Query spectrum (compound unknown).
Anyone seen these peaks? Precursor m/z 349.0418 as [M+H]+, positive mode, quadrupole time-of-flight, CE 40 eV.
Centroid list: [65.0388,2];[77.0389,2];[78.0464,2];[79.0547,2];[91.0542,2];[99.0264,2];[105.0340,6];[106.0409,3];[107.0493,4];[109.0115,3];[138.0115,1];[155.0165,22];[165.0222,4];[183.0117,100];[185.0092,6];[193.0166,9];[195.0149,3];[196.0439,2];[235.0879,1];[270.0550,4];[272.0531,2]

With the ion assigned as [M+H]+, the free molecule has mass 349.0418 - 1.0073 = 348.0345.
136 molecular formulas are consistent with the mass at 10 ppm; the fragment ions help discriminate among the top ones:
C12H14FN2O5PS 0.0 ppm, 100%
C13H14ClFN2O4S -0.5 ppm, 100%
C16H13ClN2O3S +2.8 ppm, 100%
Candidate C16H13ClN2O3S preferred (+2.8 ppm, RDBE 11); candidates such as C12H14FN2O5PS achieve the same coverage only with more heteroatom kinds.
Taking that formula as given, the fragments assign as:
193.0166 C9H6ClN2O+, loss of C7H8O2S
183.0117 C8H7O3S+, loss of C8H7ClN2
165.0222 C8H6ClN2+, loss of C8H8O3S
155.0165 C7H7O2S+, loss of C9H7ClN2O
105.0340 C7H5O+, loss of C9H9ClN2O2S; benzoyl
Fragments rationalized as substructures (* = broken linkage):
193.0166 *C(=O)N(C)c1cc(Cl)ccc1C#N
183.0117 *C(=O)c1cccc(S(C)(=O)=O)c1
165.0222 *N(C)c1cc(Cl)ccc1C#N
155.0165 *c1cccc(S(C)(=O)=O)c1
Annotation: CN(C(=O)c1cccc(S(C)(=O)=O)c1)c1cc(Cl)ccc1C#N, C16H13ClN2O3S
